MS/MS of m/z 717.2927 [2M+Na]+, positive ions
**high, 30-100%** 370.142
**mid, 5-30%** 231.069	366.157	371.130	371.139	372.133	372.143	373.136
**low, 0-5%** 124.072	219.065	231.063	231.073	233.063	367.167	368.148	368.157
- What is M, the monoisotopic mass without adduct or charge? 347.1513
- Suggest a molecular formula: C17H22ClN5O
- Resolved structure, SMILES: CCC1C(=O)NCCCN1Cc1nnc(-c2ccc(Cl)cc2)n1C
- Instrument: Bruker timsTOF Pro 2
- Collision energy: 20/40/60 eV combined
- CCS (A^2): 264.7
